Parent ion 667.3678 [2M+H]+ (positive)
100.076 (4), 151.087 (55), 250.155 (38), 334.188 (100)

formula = C16H23N5O3
fragments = 334.188 C16H24N5O3+; 250.155 C13H20N3O2+; 151.087 C8H11N2O+; 100.076 C5H10NO+
smiles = COC1CC(c2nc(C)no2)N(C(=O)c2cc(C(C)(C)C)n[nH]2)C1
instrument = Bruker timsTOF Pro 2
collision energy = stepped 20/40/60 eV
ccs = 268.6
